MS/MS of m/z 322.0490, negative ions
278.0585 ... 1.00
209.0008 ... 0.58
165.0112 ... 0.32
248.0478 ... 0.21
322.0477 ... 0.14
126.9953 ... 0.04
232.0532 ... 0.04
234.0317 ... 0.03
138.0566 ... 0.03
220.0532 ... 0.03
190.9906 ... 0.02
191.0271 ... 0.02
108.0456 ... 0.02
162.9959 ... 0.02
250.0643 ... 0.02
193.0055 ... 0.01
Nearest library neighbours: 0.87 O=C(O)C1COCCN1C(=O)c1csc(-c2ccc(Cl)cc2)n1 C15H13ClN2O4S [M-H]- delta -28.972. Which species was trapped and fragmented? [M-H]-. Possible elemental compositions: C15H14ClNO5 (+0.7 ppm), C15H15FNO2PS (+5.5 ppm), C16H12F3NOS (-9.0 ppm); 84 CHNOPSFCl formulas within 10 ppm. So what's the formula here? C15H14ClNO5. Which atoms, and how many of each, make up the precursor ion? C15H13ClNO5-. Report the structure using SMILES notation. O=C(O)C1COCCN1C(=O)C1=Cc2cc(Cl)ccc2OC1. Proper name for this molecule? 4-(6-chloro-2H-chromene-3-carbonyl)morpholine-3-carboxylic acid. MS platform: Bruker timsTOF Pro 2. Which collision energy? 20 eV. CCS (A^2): 175.5.
